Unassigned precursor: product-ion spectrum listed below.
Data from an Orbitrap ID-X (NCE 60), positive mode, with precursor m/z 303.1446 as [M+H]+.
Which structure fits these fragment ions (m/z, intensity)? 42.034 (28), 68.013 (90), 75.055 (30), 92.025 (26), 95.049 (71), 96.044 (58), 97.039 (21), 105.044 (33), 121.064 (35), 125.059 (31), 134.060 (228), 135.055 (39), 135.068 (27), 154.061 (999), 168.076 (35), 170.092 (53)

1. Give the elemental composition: C15H18N4O3
2. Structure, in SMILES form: CCN(N=Cc1ccc(OC)cc1)c1cc(=O)n(C)c(=O)[nH]1
3. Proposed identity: 4-methoxybenzaldehyde ethyl(1-methyl-2,6-dioxo-1,2,3,6-tetrahydropyrimidin-4-yl)hydrazone
